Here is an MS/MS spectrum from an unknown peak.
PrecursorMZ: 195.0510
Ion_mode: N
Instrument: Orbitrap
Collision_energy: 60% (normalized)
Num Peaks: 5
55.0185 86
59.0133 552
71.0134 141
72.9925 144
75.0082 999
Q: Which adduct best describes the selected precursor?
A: [M-H]-
Q: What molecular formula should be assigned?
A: C6H12O7
Q: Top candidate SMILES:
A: O=C(O)C(O)C(O)C(O)C(O)CO
Q: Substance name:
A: gluconic acid
Q: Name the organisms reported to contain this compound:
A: Escherichia coli, Arabidopsis thaliana, Vicia faba, Penicillium expansum and others
